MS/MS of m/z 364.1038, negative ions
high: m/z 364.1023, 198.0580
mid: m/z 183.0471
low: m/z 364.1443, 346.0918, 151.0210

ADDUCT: [M-H]-
FORMULA: C18H23NO3S2
RDBE: 8
SMILES: Cc1cc(C)c(S(=O)(=O)NCC2(O)CCCc3sccc32)cc1C
INSTRUMENT: Orbitrap ID-X
COLLISION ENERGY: 20% (normalized)
